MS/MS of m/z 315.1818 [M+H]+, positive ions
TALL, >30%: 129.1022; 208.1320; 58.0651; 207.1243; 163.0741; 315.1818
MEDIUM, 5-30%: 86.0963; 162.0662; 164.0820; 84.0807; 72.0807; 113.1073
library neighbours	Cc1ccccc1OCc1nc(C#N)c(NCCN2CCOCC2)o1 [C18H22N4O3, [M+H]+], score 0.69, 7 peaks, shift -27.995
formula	C17H22N4O2
fragments	207.1243 C10H15N4O+; 163.0741 C8H9N3O+; 162.0662 C8H8N3O+; 86.0963 C5H12N+; 58.0651 C3H8N+
diagnostic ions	58.0651 = dimethyliminium
smiles	Cc1ccc(OCc2nc(C#N)c(NCCCN(C)C)o2)cc1
instrument	Orbitrap ID-X
collision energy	30% (normalized)
